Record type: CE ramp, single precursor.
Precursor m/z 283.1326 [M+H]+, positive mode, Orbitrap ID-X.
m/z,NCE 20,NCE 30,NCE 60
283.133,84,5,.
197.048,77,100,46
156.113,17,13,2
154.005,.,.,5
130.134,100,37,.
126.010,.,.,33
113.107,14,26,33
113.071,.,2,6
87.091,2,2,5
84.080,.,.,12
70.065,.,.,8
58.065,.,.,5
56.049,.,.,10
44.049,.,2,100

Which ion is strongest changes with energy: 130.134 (C6H16N3+) at the low end, 44.049 (C2H6N+) at the high end.
Q: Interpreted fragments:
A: 197.048 C9H10ClN2O+; 156.113 C7H14N3O+; 130.134 C6H16N3+; 126.010 C6H5ClN+; 113.107 C6H13N2+; 84.080 C5H10N+; 44.049 C2H6N+
Q: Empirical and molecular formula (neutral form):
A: C13H19ClN4O
Q: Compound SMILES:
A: C1CN(CCNC(=O)Nc2ccc(Cl)cc2)CCN1
